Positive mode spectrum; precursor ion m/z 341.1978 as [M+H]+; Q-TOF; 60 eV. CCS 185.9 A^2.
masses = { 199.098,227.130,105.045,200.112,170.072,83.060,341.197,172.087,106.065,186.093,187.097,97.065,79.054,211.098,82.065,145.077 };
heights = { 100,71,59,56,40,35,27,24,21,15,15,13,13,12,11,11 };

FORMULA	C19H24N4O2
SMILES	Cc1cc(N2CC(C)OC3(CCCOC3)C2)nc(-c2cccnc2)n1
